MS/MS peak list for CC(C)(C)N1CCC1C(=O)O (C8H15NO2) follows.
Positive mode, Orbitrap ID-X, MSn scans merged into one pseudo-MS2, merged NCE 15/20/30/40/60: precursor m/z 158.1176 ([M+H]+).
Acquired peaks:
large [30-100%]:
102.0549 [C4H8NO2+],56.0495 [C3H6N+],158.1177 [C8H16NO2+]
medium [5-30%]:
57.0698 [C4H9+],80.0245
small [0-5%]:
86.0035
